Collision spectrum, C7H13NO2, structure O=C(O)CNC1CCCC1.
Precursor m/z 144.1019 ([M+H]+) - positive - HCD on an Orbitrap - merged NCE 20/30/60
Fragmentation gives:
m/z:
76.0393 69.0697 144.1024 41.0384 98.0965
Abund:
1.000 0.767 0.308 0.301 0.027
ann:
[C2H6NO2+] [C5H9+] [C7H14NO2+] [C3H5+] [C6H12N+]
